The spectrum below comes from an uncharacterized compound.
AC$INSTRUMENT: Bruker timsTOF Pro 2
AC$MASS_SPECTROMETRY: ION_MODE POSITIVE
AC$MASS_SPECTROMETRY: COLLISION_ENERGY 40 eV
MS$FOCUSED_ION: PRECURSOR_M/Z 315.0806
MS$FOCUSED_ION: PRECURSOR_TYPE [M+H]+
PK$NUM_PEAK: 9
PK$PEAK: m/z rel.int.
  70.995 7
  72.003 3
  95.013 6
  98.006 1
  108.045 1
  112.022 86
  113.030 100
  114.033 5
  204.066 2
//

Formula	C16H14N2O3S
Smiles	Cc1ncc(COc2ccc(NC(=O)c3ccco3)cc2)s1
